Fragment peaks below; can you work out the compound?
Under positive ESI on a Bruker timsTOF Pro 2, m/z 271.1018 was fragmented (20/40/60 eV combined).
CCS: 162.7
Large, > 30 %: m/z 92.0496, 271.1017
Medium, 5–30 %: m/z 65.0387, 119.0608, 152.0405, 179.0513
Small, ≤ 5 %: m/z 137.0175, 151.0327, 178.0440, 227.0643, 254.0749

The [M+H]+ assignment implies a neutral mass of 271.1018 - 1.0073 = 270.0945 Da.
For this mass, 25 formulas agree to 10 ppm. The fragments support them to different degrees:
C11H15FN4OS -2.0 ppm, 97%
C14H14N4S +2.2 ppm, 100%
C13H16ClFN2O +3.7 ppm, 93%
We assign C14H14N4S, which fits the MS/MS peaks best (+2.2 ppm; RDBE = 10).
Annotated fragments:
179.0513 C8H9N3S+, loss of C6H6N
178.0440 C8H8N3S+, loss of C6H7N
151.0327 C7H7N2S+, loss of C7H8N2
92.0496 C6H6N+, loss of C8H9N3S
Fragment-to-structure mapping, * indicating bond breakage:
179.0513 *Nc1ncnc2sc(C)c(C)c12
178.0440 *Nc1ncnc2sc(C)c(C)c12
92.0496 *Cc1cccnc1
Best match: Cc1sc2ncnc(NCc3cccnc3)c2c1C [C14H14N4S]
